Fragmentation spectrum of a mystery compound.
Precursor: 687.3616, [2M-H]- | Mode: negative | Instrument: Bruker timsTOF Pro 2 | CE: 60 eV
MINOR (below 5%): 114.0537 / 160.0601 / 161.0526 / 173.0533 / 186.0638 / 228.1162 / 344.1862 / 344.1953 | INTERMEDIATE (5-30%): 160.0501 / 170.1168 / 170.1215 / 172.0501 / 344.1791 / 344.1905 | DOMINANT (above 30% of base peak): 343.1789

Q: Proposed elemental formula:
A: C18H24N4O3
Q: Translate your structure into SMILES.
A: C(=O)(NC(CC)CO)C1CCCN(C(=O)c2ccc3[nH]ncc3c2)C1
Q: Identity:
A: N-[(2S)-1-hydroxybutan-2-yl]-1-(1H-indazole-5-carbonyl)piperidine-3-carboxamide
